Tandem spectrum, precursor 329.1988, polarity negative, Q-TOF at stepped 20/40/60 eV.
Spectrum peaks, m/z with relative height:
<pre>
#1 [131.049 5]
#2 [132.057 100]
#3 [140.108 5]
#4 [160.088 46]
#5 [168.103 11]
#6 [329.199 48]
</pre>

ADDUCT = [M-H]-
FORMULA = C18H26N4O2
SMILES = CCn1c(NC(=O)CCCNC(=O)C(C)(C)C)nc2ccccc21
